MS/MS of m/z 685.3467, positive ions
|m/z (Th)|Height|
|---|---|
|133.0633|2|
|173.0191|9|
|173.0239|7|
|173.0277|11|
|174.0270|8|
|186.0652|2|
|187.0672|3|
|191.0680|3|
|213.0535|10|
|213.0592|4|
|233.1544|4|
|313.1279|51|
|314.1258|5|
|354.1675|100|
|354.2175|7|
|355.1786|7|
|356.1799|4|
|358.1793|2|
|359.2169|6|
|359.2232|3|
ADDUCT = [2M+Na]+
FORMULA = C19H25NO4
SMILES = C=CCOc1ccc(C(=O)N2CCOC(C3CCC3)C2)cc1OC
INSTRUMENT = Bruker timsTOF Pro 2
COLLISION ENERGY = 60 eV
CCS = 277.9
